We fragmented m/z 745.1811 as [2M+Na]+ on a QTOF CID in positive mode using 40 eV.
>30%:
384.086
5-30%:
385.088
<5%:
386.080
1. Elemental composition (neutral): C16H18F3NO3S
2. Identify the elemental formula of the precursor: C32H36F6N2NaO6S2+
